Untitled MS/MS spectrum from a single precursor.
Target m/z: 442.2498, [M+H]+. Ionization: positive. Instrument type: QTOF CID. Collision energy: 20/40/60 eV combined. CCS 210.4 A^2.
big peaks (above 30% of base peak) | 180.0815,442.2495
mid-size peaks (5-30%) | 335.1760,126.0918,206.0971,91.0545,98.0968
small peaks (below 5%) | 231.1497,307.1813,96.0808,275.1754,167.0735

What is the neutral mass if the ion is [M+H]+? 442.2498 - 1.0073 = 441.2425 Da.
The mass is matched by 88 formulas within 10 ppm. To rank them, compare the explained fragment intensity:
C25H32FN3O3 -0.6 ppm, 100%
C28H31N3O2 +2.0 ppm, 100%
C19H33FN7O2P +1.8 ppm, 93%
Tie-break: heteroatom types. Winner C28H31N3O2 (+2.0 ppm, RDBE 15); runner-up C25H32FN3O3 needs more element kinds.
The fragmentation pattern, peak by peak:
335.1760 C21H23N2O2+, loss of C7H9N
231.1497 C14H19N2O+, loss of C14H13NO
206.0971 C15H12N+, loss of C13H20N2O2
180.0815 C13H10N+, loss of C15H22N2O2
126.0918 C7H12NO+, loss of C21H20N2O
98.0968 C6H12N+, loss of C22H20N2O2
91.0545 C7H7+, loss of C21H25N3O2; benzyl/tropylium
Assigned: N-benzyl-1-[3-(9H-carbazol-9-yl)-2-hydroxypropyl]piperidine-4-carboxamide / C28H31N3O2 / O=C(NCc1ccccc1)C1CCN(CC(O)Cn2c3ccccc3c3ccccc32)CC1
